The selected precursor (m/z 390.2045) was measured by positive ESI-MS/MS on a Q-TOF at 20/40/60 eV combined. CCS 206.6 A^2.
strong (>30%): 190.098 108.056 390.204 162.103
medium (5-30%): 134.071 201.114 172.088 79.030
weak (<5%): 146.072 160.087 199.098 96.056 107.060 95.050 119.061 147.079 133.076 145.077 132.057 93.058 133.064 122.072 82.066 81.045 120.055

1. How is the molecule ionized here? [M+H]+
2. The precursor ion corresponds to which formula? C21H24N7O+
3. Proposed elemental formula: C21H23N7O
4. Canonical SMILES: O=C(Nc1ccc(-c2nc(C3CC3)n[nH]2)cc1)C1CCN(c2cnccn2)CC1
